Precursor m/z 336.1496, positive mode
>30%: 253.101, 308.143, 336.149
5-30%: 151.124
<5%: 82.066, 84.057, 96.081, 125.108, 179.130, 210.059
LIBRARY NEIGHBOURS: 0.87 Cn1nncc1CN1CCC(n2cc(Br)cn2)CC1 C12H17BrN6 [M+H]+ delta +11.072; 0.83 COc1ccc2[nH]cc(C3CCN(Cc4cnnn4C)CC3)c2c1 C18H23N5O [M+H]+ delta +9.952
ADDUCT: [M+H]+
CANDIDATE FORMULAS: C10H24F2N3O5P (+0.5 ppm), C15H21N5O2S (+2.2 ppm), C12H23Cl2N7 (+9.3 ppm); 48 CHNOPSFCl formulas within 10 ppm
FORMULA: C15H21N5O2S
FRAGMENTS: 253.101 C12H17N2O2S+
SMILES: Cn1nncc1CN1CCC(NS(=O)(=O)c2ccccc2)CC1
INSTRUMENT: Bruker timsTOF Pro 2
COLLISION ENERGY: 20 eV
CCS: 183.4
